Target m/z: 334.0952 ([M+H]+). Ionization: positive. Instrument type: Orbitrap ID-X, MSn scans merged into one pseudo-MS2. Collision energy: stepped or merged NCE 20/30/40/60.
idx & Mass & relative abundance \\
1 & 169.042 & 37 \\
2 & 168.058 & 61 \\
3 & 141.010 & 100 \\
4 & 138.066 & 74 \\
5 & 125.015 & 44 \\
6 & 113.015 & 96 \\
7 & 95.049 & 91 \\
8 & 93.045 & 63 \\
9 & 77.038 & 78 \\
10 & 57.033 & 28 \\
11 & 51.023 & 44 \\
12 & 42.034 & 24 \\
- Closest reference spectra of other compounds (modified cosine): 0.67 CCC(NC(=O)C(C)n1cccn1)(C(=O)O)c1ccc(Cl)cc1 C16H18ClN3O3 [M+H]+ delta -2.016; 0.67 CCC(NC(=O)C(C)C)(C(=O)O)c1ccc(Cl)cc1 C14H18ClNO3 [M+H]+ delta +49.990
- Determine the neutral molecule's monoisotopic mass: 333.0880
- Possible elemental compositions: C16H16ClN3O3 (-0.3 ppm), C10H19F3N3O2PS (-2.5 ppm), C14H20FNO3S2 (+3.2 ppm), C16H19Cl2F2N (+5.0 ppm); 33 CHNOPSFCl formulas within 5 ppm
- Which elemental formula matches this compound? C16H16ClN3O3
- Identify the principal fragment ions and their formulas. 141.010 C7H6ClO+, 138.066 C6H8N3O+, 113.015 C6H6Cl+, 93.045 C5H5N2+, 77.038 C6H5+
- Any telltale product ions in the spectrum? 125.015 = chlorobenzyl; 77.038 = phenyl
- In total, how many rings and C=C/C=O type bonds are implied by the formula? 10
- SMILES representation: CCC(NC(=O)c1ccnc(C)n1)(C(=O)O)c1ccc(Cl)cc1
